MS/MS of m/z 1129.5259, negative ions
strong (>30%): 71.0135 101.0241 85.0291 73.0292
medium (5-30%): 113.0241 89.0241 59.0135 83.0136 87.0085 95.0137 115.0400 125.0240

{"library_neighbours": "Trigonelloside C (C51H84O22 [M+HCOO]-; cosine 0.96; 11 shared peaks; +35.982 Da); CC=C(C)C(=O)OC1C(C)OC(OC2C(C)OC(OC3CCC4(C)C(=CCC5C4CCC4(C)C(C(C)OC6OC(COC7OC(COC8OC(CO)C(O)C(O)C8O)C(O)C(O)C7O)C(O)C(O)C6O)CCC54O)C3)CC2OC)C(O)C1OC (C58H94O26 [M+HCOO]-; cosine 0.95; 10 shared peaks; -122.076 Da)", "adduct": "[M+HCOO]-", "formula": "C50H84O25", "fragments": "113.0241 C5H5O3-; 101.0241 C4H5O3-; 89.0241 C3H5O3-; 85.0291 C4H5O2-; 83.0136 C4H3O2-; 73.0292 C3H5O2-; 71.0135 C3H3O2-; 59.0135 C2H3O2-", "class": "Prenol lipids / Terpene glycosides", "smiles": "C=CC(C)(CCC=C(C)CCC=C(C)CCC=C(C)COC1OC(C)C(O)C(OC2OC(COC3OC(C)C(O)C(O)C3O)C(O)C(O)C2O)C1O)OC1OC(CO)C(O)C(O)C1OC1OC(CO)C(O)C(O)C1O", "name": "Capsianoside ii", "instrument": "Orbitrap ID-X", "collision_energy": "stepped or merged NCE 15/20/60"}
